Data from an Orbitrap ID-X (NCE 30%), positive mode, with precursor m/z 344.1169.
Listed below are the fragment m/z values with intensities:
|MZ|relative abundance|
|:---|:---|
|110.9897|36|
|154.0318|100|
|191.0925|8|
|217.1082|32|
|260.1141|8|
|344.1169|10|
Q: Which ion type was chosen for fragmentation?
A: [M+H]+
Q: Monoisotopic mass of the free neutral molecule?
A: 343.1103
Q: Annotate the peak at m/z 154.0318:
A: C7H8NOS+
Q: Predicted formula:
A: C16H17N5O2S
Q: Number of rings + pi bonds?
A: 11
Q: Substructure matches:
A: amide, thiophene, pyrazole
Q: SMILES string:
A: Cc1cc(C)n(-c2ccc(=O)n(CCNC(=O)c3cccs3)n2)n1
